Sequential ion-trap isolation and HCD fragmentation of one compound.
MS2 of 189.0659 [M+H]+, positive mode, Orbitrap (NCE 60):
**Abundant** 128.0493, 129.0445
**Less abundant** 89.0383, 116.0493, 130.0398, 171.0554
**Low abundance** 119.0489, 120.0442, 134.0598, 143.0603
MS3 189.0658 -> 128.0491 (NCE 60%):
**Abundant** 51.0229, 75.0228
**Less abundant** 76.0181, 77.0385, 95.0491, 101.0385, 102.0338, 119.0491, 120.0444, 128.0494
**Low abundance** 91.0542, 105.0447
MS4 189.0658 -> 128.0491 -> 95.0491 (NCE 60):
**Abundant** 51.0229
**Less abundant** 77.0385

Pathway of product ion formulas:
C10H9N2O2+ -(CH3NO2)-> C9H6N+
Q: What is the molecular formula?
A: C10H8N2O2
Q: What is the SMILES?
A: Nc1c(C(=O)O)cnc2ccccc12
Q: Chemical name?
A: 4-aminoquinoline-3-carboxylic Acid
